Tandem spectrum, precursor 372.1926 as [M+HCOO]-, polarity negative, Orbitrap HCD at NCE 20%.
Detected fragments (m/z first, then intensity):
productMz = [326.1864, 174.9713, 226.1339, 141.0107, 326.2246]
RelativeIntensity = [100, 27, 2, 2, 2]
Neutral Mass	327.1947
Formula	C19H25N3O2
Precursor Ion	C20H26N3O4-
